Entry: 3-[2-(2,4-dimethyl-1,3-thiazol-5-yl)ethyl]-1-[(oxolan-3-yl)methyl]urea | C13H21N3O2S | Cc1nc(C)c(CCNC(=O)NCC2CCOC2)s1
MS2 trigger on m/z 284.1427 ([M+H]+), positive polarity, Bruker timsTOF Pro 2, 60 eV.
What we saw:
minor [up to 5%]: 128.0342, 112.0217 [C5H6NS+], 97.0111 [C5H5S+], 94.0653 [C6H8N+], 85.0107
moderate [5 to 30%]: 183.0594 [C8H11N2OS+], 140.0536 [C7H10NS+], 99.0266, 86.0182, 70.9951, 65.0385 [C5H5+]
major [over 30%]: 127.0457 [C6H9NS+], 126.0376 [C6H8NS+]
